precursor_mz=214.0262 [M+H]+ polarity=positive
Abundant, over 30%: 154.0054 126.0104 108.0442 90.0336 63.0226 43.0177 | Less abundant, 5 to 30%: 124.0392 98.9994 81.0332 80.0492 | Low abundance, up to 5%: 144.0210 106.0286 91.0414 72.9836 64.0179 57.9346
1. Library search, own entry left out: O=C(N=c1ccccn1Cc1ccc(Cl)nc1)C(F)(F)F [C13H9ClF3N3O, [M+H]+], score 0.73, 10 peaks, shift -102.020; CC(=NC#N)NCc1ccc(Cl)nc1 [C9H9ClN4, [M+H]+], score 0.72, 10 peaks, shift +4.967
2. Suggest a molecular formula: C9H8ClNO3
3. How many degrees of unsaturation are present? 6
4. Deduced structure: CC(=O)Nc1c(Cl)cccc1C(=O)O
5. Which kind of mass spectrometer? Orbitrap ID-X
6. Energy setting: 60% (normalized)
